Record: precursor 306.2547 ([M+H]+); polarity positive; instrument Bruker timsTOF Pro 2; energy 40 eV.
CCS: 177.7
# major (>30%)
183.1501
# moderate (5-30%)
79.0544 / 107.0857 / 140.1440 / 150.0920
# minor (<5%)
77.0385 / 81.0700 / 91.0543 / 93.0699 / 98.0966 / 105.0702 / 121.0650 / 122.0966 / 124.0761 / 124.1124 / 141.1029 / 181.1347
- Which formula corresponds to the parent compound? C18H31N3O
- Molecular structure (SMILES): CCCN1CCC(CNC(=O)N2CC3CC=CCC3C2)CC1
- Which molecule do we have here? N-[(1-propylpiperidin-4-yl)methyl]-2,3,3a,4,7,7a-hexahydro-1H-isoindole-2-carboxamide
